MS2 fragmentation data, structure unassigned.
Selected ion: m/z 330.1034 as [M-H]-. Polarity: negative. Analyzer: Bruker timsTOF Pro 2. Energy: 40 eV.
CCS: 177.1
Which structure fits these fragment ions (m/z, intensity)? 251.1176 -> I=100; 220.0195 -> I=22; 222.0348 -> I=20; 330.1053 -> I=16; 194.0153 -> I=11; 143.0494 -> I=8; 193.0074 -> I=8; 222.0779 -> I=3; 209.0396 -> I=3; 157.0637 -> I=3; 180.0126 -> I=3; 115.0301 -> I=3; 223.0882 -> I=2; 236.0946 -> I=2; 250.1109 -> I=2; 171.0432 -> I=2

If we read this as [M-H]-, the neutral should be 330.1034 + 1.0073 = 331.1107 Da.
Got 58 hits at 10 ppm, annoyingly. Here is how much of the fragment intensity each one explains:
C15H17N5O2S +1.1 ppm, 100%
C13H22N3O3PS -3.8 ppm, 100%
C16H18N3O3P +6.3 ppm, 100%
While C15H17N5O2S and C16H18N3O3P explain an equal share of the peaks, the assignment goes to C15H17N5O2S (+1.1 ppm, RDBE 10).
Breaking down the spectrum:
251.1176 C14H13N5-, loss of CH3O2S
222.0779 C12H8N5-, loss of C3H8O2S
222.0348 C9H8N3O2S-, loss of C6H8N2
220.0195 C9H6N3O2S-, loss of C6H10N2
193.0074 C8H5N2O2S-, loss of C7H11N3
Matched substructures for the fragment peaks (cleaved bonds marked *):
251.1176 *c1ccc2ncnc(NCc3ccnn3CC)c2c1
222.0779 *c1ccc2ncnc(NCc3ccnn3*)c2c1
222.0348 *Nc1ncnc2ccc(S(C)(=O)=O)cc12
220.0195 *Nc1ncnc2ccc(S(C)(=O)=O)cc12
These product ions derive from CCn1nccc1CNc1ncnc2ccc(S(C)(=O)=O)cc12, molecular formula C15H17N5O2S.
